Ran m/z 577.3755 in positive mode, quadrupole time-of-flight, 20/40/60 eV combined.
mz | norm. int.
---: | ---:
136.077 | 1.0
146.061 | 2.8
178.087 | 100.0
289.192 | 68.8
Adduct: [2M+H]+
Formula: C17H24N2O2
Fragments: 289.192 C17H25N2O2+, 178.087 C10H12NO2+
Name: N-{5-[({bicyclo[2.2.1]heptan-2-yl}amino)methyl]-2-methoxyphenyl}acetamide
Smiles: c1(CNC2CC3CCC2C3)ccc(OC)c(NC(C)=O)c1
